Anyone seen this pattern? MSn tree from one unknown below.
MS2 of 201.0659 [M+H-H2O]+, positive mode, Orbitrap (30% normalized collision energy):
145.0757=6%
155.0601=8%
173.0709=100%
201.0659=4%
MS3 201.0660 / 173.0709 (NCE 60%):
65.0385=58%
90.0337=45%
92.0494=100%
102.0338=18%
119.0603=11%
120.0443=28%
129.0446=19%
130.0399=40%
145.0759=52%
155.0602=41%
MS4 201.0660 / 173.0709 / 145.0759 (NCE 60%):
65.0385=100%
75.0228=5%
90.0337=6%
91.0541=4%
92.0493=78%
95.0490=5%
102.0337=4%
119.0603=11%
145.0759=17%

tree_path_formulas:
C11H9N2O2+, minus CO gives C10H9N2O+, minus CO gives C9H9N2+
formula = C11H10N2O3
smiles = O=C(O)CCc1nc2ccccc2[nH]c1=O
